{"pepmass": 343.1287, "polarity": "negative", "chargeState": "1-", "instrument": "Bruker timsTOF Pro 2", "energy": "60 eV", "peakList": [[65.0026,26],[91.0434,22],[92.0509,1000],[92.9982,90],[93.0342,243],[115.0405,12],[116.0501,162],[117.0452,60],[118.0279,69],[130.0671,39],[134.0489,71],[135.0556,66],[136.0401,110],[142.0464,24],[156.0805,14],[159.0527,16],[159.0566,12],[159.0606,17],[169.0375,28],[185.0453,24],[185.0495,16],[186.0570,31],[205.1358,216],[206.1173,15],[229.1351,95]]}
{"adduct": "[M-H]-", "candidate_formulas": "C18H20N2O5 (-3.6 ppm), C15H27ClF2O2S (-8.3 ppm), C11H18ClFN10 (-8.3 ppm); 69 CHNOPSFCl formulas within 10 ppm", "formula": "C18H20N2O5", "fragments": "229.1351 C14H17N2O-; 205.1358 C12H17N2O-; 135.0556 C7H7N2O-; 134.0489 C7H6N2O-; 118.0279 C7H4NO-; 117.0452 C7H5N2-; 92.9982 C5HO2-; 92.0509 C6H6N-", "smiles": "CCC(C)(C)NC(=O)c1ccc(NC(=O)c2ccc(C(=O)O)o2)cc1"}
